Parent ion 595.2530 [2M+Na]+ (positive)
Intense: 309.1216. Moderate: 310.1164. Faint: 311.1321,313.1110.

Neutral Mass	286.1317
Formula	C16H18N2O3
Fragments	309.1216 C16H18N2NaO3+
Rdbe	9
Instrument	Bruker timsTOF Pro 2
Collision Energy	40 eV
Ccs	231.1
